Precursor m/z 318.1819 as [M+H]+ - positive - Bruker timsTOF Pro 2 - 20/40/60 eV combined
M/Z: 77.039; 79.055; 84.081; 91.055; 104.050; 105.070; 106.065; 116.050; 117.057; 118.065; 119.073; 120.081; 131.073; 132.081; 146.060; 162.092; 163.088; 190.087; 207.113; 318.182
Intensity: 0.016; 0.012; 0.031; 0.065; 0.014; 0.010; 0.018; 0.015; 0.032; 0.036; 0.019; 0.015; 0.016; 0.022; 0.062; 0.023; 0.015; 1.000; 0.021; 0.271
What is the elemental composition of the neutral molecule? C17H23N3O3. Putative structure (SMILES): O=C(NC1CCCCNC1=O)c1ccc(N2CCOCC2)cc1.
